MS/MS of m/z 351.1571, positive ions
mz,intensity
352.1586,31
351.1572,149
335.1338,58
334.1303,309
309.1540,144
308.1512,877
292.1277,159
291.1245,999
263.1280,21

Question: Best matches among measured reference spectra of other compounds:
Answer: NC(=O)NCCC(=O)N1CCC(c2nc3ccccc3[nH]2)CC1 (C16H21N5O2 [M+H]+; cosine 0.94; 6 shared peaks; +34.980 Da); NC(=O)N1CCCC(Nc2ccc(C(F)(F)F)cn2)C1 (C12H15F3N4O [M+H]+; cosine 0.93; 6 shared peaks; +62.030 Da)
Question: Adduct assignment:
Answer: [M+H]+
Question: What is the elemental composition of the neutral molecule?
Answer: C18H18N6O2
Question: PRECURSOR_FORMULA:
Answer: C18H19N6O2+
Question: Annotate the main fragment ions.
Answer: 334.1303 C18H16N5O2+, 308.1512 C17H18N5O+, 291.1245 C17H15N4O+
Question: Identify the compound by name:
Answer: 4-[(carbamoylamino)methyl]-N-[3-(5-methyl-1H-1,2,4-triazol-3-yl)phenyl]benzamide
Question: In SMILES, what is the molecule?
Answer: Cc1nc(-c2cccc(NC(=O)c3ccc(CNC(N)=O)cc3)c2)n[nH]1
Question: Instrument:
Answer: Bruker timsTOF Pro 2
Question: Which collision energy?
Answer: 20 eV
Question: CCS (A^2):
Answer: 180.7
